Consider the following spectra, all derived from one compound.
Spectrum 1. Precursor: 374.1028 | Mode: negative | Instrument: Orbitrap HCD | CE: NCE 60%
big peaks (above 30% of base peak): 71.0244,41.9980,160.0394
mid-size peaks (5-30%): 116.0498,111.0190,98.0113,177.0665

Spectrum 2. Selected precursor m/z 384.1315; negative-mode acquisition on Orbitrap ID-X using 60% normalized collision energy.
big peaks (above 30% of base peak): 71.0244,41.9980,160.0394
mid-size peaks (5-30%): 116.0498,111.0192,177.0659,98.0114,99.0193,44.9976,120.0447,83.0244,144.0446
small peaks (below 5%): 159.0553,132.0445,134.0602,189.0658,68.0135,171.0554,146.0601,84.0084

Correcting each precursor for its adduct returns 339.1334 from 374.1028 as [M+Cl]-, 339.1333 from 384.1315 as [M+HCOO]-.
{"formula": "C17H17N5O3", "fragments": "from the [M+Cl]- precursor, 177.0665 C9H9N2O2-, 41.9980 CNO-", "smiles": "Cn1cccc1-c1noc(CNC(=O)CNC(=O)c2ccccc2)n1"}
